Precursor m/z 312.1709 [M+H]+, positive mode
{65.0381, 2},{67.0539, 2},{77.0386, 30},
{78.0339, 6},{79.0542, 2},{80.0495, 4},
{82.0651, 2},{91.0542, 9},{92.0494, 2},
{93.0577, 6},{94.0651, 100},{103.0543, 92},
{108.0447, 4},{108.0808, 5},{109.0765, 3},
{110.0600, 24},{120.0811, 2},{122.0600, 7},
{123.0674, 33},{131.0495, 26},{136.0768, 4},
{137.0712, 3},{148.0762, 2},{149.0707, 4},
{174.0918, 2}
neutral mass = 311.1634
formula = C18H21N3O2
precursor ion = C18H22N3O2+
fragments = 131.0495 C9H7O+; 123.0674 C7H9NO+; 103.0543 C8H7+; 94.0651 C6H8N+; 77.0386 C6H5+
diagnostic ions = 91.0542 = benzyl/tropylium, 77.0386 = phenyl
groups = lactam; tertiary amine; benzene ring; pyridine
smiles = Cn1ccc(CN2CCNC(=O)CC2c2ccccc2)cc1=O
instrument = Bruker timsTOF Pro 2
collision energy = 60 eV
ccs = 169.6
